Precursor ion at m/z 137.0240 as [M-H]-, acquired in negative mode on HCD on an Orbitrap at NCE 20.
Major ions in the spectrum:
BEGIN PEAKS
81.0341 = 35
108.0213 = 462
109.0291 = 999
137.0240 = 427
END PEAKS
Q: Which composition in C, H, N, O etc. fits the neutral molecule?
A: C7H6O3
Q: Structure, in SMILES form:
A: O=Cc1cc(O)ccc1O
Q: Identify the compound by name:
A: 2,5-Dihydroxybenzaldehyde
Q: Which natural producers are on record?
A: Penicillium griseofulvum, Homo sapiens, Penicillium urticae, Penicillium solitum
